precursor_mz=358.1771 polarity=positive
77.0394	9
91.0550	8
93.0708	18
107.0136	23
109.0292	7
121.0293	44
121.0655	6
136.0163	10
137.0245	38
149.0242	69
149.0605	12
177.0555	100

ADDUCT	[M+H]+
CANDIDATE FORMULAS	C12H29ClN5O3P (+0.5 ppm), C22H22F3N (-1.7 ppm), C19H23N3O4 (+2.7 ppm), C11H27N5O6S (+4.5 ppm), C14H21F2N7O2 (-7.4 ppm); 53 CHNOPSFCl formulas within 10 ppm
FORMULA	C19H23N3O4
FRAGMENTS	177.0555 C10H9O3+, 149.0242 C8H5O3+, 121.0293 C7H5O2+
DIAGNOSTIC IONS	77.0394 = phenyl
GROUPS	amide; benzene ring; piperidine
SMILES	Cc1nnc(C2CCCN(C(=O)c3ccc4c(c3)OCCCO4)C2C)o1
INSTRUMENT	Bruker timsTOF Pro 2
COLLISION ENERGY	60 eV
CCS	187.5
